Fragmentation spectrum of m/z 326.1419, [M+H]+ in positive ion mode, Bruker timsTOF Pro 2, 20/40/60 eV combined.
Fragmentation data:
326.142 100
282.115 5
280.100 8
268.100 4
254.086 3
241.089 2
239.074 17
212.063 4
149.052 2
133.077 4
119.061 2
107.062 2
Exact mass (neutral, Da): 325.1339. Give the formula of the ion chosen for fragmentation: C17H17FN5O+. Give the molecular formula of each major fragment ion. 282.115 C15H13FN5+; 280.100 C15H11FN5+; 268.100 C14H11FN5+; 239.074 C13H8FN4+. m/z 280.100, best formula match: C15H11FN5+. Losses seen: C4H9NO (morpholine) to 239.074. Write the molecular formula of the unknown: C17H16FN5O. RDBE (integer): 12. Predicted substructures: aniline nitrogen, benzene ring, pyridine, morpholine, pyrimidine, aryl fluoride. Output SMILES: Fc1ccc2ncnc(Nc3ccc(N4CCOCC4)nc3)c2c1.
